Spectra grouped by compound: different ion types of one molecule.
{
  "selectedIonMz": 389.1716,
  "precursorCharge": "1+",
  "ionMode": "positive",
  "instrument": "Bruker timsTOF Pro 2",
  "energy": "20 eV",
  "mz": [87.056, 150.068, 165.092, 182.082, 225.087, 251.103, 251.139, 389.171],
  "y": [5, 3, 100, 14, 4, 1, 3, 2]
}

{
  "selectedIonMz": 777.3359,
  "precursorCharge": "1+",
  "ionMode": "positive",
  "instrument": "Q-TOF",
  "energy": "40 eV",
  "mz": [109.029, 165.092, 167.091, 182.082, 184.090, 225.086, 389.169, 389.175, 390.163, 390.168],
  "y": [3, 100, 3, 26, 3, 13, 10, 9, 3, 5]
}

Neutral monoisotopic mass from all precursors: 388.1643 from 389.1716 as [M+H]+, 388.1643 from 777.3359 as [2M+H]+.
Elemental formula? C20H24N2O6. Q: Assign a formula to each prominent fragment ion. from the [M+H]+ precursor, 225.087 C10H13N2O4+, 182.082 C9H12NO3+, 165.092 C10H13O2+, 87.056 C3H7N2O+. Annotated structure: COc1ccc(OC)c(C(C)NC(=O)NCCOc2ccc3c(c2)OCO3)c1.
